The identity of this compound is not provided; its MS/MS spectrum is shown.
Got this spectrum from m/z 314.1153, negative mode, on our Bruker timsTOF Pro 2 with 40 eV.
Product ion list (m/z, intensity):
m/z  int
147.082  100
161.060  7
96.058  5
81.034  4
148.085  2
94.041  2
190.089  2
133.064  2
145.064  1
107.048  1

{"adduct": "[M-H]-", "formula": "C16H17N3O4", "smiles": "C(=O)(Nc1ccn(CC(=O)O)n1)C1COc2cc(C)c(C)cc21"}
